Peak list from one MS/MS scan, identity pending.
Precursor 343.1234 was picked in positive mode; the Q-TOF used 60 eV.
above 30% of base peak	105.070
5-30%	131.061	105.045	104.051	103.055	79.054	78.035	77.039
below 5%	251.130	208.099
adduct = [M+H]+
neutral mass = 342.1150
precursor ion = C17H19N4O2S+
fragments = 105.070 C8H9+; 103.055 C8H7+; 79.054 C6H7+; 78.035 C5H4N+; 77.039 C6H5+
diagnostic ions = 77.039 = phenyl
formula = C17H18N4O2S
rdbe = 11
groups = sulfone, benzene ring, pyridine
smiles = CCn1c(-c2ccccn2)nnc1S(=O)(=O)Cc1cccc(C)c1
